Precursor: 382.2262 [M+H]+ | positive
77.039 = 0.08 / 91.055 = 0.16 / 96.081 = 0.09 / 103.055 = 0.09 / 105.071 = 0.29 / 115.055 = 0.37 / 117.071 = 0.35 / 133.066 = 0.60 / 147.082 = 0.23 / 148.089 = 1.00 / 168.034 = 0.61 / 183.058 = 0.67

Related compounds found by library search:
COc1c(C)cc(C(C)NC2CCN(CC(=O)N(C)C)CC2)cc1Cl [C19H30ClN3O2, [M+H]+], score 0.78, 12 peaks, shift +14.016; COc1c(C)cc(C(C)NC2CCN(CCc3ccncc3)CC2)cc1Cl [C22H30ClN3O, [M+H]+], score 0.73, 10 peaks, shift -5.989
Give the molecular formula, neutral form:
C20H32ClN3O2
Is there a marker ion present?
91.055 = benzyl/tropylium, 77.039 = phenyl
Candidate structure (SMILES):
CCCNC(=O)CN1CCC(NC(C)c2cc(C)c(OC)c(Cl)c2)CC1
Instrument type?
Bruker timsTOF Pro 2
Which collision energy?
60 eV
Collision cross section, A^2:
197.4
